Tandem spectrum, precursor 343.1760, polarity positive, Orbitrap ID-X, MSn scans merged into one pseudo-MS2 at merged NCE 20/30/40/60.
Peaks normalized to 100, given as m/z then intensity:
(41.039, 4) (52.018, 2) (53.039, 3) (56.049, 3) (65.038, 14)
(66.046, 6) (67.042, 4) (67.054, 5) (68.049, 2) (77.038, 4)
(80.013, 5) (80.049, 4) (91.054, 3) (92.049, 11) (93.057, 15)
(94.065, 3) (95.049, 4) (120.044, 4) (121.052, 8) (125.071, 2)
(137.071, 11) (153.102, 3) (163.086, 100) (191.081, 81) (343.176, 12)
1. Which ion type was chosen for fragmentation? [M+H]+
2. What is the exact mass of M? 342.1692
3. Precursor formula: C18H23N4O3+
4. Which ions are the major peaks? 191.081 C10H11N2O2+; 163.086 C9H11N2O+; 93.057 C6H7N+
5. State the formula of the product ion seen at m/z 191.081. C10H11N2O2+
6. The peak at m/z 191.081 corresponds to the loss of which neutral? C8H12N2O
7. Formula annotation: C18H22N4O3
8. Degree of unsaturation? 10
9. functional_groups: amide, pyridine
10. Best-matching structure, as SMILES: CCOc1cc(CNC(=O)C(C)n2nc(C3CC3)ccc2=O)ccn1
